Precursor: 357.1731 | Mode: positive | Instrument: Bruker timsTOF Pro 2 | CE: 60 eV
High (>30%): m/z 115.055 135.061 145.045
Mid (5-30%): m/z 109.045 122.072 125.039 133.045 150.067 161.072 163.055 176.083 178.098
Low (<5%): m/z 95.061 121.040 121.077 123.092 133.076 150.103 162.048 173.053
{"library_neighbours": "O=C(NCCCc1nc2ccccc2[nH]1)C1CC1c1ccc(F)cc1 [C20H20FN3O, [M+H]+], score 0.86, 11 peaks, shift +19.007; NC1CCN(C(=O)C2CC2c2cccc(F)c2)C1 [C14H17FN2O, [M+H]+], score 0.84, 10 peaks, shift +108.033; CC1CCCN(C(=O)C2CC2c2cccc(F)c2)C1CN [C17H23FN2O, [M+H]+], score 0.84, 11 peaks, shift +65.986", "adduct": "[M+H]+", "candidate_formulas": "C10H24N6O8 (+0.7 ppm), C19H21FN4O2 (+2.7 ppm), C15H29FO6S (-3.0 ppm), C16H31ClFO3P (-7.1 ppm), C16H22F6N2 (-8.1 ppm); 61 CHNOPSFCl formulas within 10 ppm", "formula": "C19H21FN4O2", "fragments": "178.098 C9H12N3O+; 145.045 C10H6F+; 135.061 C9H8F+; 133.045 C9H6F+; 109.045 C7H6F+", "smiles": "NC(=O)c1c[nH]c(C2CCN(C(=O)C3CC3c3ccccc3F)CC2)n1", "name": "rac-2-{1-[(1R,2R)-2-(2-fluorophenyl)cyclopropanecarbonyl]piperidin-4-yl}-1H-imidazole-4-carboxamide"}
